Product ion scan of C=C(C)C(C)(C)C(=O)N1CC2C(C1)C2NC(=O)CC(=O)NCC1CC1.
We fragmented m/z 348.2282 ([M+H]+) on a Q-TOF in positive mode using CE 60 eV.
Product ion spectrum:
(82.0659, 1.00)
(96.0451, 0.33)
(67.0422, 0.28)
(80.0502, 0.27)
(83.0864, 0.24)
(84.0324, 0.20)
(70.0660, 0.13)
(68.0497, 0.13)
CCS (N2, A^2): 199.2
